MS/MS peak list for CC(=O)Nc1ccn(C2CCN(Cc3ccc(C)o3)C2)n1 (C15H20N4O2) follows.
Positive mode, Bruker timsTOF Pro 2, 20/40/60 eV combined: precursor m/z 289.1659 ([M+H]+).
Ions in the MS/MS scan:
91.054,5
95.049,100
195.118,3
195.128,10
196.126,4
196.129,6
232.063,3
289.166,4
CCS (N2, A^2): 164.2
